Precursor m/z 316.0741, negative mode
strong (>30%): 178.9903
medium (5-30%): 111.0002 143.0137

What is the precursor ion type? [M-H]-. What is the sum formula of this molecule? C17H16ClNO3. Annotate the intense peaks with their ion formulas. 178.9903 C9H4ClO2-; 143.0137 C9H3O2-. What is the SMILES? O=C(NC(C1CC1)C1CC1)c1cc(=O)c2cc(Cl)ccc2o1. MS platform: Bruker timsTOF Pro 2. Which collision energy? stepped 20/40/60 eV. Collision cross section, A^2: 186.0.
